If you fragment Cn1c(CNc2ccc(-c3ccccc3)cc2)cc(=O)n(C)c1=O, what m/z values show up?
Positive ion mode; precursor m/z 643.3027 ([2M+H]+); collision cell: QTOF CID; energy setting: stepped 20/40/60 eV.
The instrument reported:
141.0667 = 2;
169.0895 = 17;
182.0975 = 3;
263.1186 = 4;
265.1348 = 4;
322.1562 = 100
CCS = 230.7
